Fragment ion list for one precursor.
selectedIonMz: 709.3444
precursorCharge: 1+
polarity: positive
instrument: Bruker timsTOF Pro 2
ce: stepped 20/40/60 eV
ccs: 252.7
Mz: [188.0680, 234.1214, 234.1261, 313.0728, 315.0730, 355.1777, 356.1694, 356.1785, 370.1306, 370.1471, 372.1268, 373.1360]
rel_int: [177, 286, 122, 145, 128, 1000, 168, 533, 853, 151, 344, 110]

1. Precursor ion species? [2M+H]+
2. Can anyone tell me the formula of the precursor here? C38H45N8O6+
3. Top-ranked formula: C19H22N4O3
4. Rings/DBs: 11
5. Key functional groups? amide, benzene ring, piperidine
6. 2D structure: O=C(Nc1ccccc1)C(=O)N1CCCCC1c1nnc(C2CCC2)o1
